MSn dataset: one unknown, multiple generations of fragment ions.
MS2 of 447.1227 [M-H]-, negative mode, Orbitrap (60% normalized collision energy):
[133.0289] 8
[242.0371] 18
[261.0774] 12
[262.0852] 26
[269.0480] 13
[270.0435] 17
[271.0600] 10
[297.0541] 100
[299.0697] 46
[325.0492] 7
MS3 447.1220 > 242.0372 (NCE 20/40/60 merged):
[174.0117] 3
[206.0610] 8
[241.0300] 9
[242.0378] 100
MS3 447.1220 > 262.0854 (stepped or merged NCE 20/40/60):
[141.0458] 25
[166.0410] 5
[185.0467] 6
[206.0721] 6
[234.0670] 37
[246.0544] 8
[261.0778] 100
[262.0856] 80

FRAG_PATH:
C24H20ClN4O3- -(C9H10ClO2)-> C15H10N4O-
{"formula": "C24H21ClN4O3", "smiles": "COc1ccccc1CC(=O)N1CCc2c(nc3cc(-c4ccccc4Cl)[nH]n3c2=O)C1"}
